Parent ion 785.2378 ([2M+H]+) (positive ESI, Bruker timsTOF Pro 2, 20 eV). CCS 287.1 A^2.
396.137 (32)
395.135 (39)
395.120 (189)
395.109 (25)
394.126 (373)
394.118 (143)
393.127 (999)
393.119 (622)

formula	C17H20N4O5S
